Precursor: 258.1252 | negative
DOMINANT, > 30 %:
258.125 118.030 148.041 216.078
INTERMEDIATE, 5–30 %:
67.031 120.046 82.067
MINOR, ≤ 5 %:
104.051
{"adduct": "[M-H]-", "neutral_mass": "259.1321", "candidate_formulas": "C14H17N3O2 (+1.5 ppm), C9H20F3N3S (-2.0 ppm), C11H21ClF3N (+3.9 ppm), C12H22NO3P (-4.8 ppm), C7H14FN9O (+7.5 ppm); 12 CHNOPSFCl formulas within 10 ppm", "formula": "C14H17N3O2", "precursor_ion": "C14H16N3O2-", "rdbe": "8", "groups": "amide, alcohol, benzene ring, pyrazole", "smiles": "CC(C)n1nccc1C(=O)Nc1ccc(CO)cc1", "name": "N-[4-(hydroxymethyl)phenyl]-1-(propan-2-yl)-1H-pyrazole-5-carboxamide", "instrument": "Bruker timsTOF Pro 2", "collision_energy": "stepped 20/40/60 eV", "ccs": "165.7"}
